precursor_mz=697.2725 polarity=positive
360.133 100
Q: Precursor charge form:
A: [2M+Na]+
Q: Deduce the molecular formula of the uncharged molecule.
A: C19H19N3O3
Q: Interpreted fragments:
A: 360.133 C19H19N3NaO3+
Q: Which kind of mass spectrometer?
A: Bruker timsTOF Pro 2
Q: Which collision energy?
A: 20/40/60 eV combined
Q: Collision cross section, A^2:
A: 252.8
